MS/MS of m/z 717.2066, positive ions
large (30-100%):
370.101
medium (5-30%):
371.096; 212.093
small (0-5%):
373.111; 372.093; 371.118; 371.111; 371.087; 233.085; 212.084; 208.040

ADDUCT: [2M+Na]+
FORMULA: C17H15F2N3O3
SMILES: OC1CC(c2ccc(F)c(F)c2)N(Cc2nnc(-c3ccco3)o2)C1
INSTRUMENT: Bruker timsTOF Pro 2
COLLISION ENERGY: 60 eV
CCS: 243.3
